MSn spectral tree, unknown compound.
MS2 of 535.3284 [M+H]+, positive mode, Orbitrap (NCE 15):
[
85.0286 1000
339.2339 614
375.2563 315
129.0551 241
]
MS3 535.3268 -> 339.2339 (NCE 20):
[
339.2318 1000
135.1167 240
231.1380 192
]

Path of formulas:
C30H47O8+ -(C7H16O6)-> C23H31O2+
formula: C30H46O8
class: Steroid lactones
name: Neriifolin
smiles: C1CC2C(CCC3CC(OC4OC(C)C(O)C(OC)C4O)CCC32C)C2(O)CCC(C3=CC(=O)OC3)C12C
reported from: Nerium oleander, Thevetia peruviana, Cerbera manghas and others
